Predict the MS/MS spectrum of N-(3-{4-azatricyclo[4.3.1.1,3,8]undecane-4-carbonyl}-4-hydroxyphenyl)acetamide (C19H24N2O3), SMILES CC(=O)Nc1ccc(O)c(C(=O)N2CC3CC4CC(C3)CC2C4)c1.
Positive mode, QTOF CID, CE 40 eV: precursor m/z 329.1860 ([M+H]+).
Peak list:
BIG PEAKS, > 30 %: 178.0507 [C9H8NO3+] / 329.1865 [C19H25N2O3+] / 135.1178 [C10H15+] / 152.1444 [C10H18N+]
MID-SIZE PEAKS, 5–30 %: 93.0705 [C7H9+] / 107.0863 [C8H11+] / 79.0546 [C6H7+] / 136.0402 [C7H6NO2+]
Ion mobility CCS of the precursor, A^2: 180.0
